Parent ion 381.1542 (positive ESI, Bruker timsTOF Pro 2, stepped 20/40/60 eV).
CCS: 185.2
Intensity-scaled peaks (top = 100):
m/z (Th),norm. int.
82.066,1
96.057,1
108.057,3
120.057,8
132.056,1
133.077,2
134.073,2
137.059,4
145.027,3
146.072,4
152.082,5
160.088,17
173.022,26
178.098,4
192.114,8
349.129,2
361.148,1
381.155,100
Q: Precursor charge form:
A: [M+H]+
Q: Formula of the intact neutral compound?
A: C18H19F3N4O2
Q: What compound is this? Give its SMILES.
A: COC1CC(CNC(=O)c2cccc(C(F)F)c2F)N(c2ccncn2)C1
Q: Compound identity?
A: 3-(difluoromethyl)-2-fluoro-N-{[(2S,4S)-4-methoxy-1-(pyrimidin-4-yl)pyrrolidin-2-yl]methyl}benzamide
